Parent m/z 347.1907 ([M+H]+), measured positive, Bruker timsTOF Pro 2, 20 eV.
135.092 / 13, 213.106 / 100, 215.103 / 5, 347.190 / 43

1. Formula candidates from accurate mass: C18H26N4OS (+2.0 ppm), C15H24F6N2 (-2.7 ppm), C18H31FOS2 (+9.8 ppm); 39 CHNOPSFCl formulas within 10 ppm
2. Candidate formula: C18H26N4OS
3. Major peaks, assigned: 213.106 C10H17N2OS+, 135.092 C8H11N2+
4. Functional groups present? amide, pyrazole, thiazole
5. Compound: N,4-dimethyl-N-(1-methyl-4,5,6,7-tetrahydro-1H-indazol-4-yl)-2-(2-methylpropyl)-1,3-thiazole-5-carboxamide
6. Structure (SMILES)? Cc1nc(CC(C)C)sc1C(=O)N(C)C1CCCc2c1cnn2C
